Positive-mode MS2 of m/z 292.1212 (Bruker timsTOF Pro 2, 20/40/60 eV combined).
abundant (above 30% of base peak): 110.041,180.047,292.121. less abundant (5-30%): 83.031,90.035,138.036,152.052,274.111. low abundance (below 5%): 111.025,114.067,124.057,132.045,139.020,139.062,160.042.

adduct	[M+H]+
neutral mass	291.1132
precursor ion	C13H15FN5O2+
fragments	274.111 C13H13FN5O+; 180.047 C9H7FNO2+; 152.052 C8H7FNO+; 138.036 C7H5FNO+; 110.041 C6H5FN+
neutral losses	H2O (water) to 274.111
formula	C13H14FN5O2
rdbe	9
groups	amide; benzene ring; aryl fluoride
smiles	CC(=O)Nc1cc(C(=O)Nc2nc(C)nn2C)ccc1F
name	N-(1,3-dimethyl-1H-1,2,4-triazol-5-yl)-3-acetamido-4-fluorobenzamide
